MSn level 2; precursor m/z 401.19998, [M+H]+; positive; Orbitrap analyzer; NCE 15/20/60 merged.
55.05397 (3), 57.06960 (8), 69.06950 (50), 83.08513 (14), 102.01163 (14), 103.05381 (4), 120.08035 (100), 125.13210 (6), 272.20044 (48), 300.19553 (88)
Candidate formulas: C16H29ClN8S (+0.7 ppm), C21H28N4O2S (-1.5 ppm), C18H34F2O3S2 (+2.4 ppm); 46 CHNOPSFCl formulas within 5 ppm. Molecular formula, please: C21H28N4O2S. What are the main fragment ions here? 300.19553 C19H26NO2+, 272.20044 C18H26NO+, 125.13210 C9H17+, 120.08035 C8H10N+, 102.01163 C2H4N3S+, 83.08513 C6H11+, 69.06950 C5H9+, 57.06960 C4H9+. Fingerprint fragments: 120.08035 = phenylalanine immonium, 57.06960 = butyl cation. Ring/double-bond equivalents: 10. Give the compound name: N-)(2R)-1-oxo-3-phenyl-1-(1,3,4-thiadiazol-2-ylamino)propan-2-yl(-4-propan-2-ylcyclohexane-1-carboxamide. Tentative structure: CC(C)C1CCC(C(=O)NC(Cc2ccccc2)C(=O)Nc2nncs2)CC1.
